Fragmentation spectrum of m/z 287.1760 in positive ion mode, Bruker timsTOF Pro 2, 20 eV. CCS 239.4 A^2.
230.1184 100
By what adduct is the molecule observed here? [M+H]+
Elemental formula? C17H22N2O2
Tentative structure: N(C(=O)c1c(C)n(CCC)c2ccc(OC)cc12)C1CC1
